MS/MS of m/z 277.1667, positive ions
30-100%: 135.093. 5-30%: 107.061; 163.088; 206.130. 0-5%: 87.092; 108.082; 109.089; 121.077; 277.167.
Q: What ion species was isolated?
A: [M+H]+
Q: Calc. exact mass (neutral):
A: 276.1586
Q: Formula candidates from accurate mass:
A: C14H20N4O2 (+2.9 ppm), C12H25N2O3P (-3.1 ppm), C9H21ClN8 (+6.0 ppm); 9 CHNOPSFCl formulas within 10 ppm
Q: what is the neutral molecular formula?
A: C14H20N4O2
Q: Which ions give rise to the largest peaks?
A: 206.130 C11H16N3O+, 135.093 C8H11N2+, 107.061 C6H7N2+
Q: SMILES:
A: C1CCc2c(CC(=O)N3CCNC(=O)C3C)cnn2C1
Q: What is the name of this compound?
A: 3-methyl-4-(2-{4H,5H,6H,7H-pyrazolo[1,5-a]pyridin-3-yl}acetyl)piperazin-2-one
Q: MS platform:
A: Bruker timsTOF Pro 2
Q: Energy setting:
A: 40 eV
Q: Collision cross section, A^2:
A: 169.4
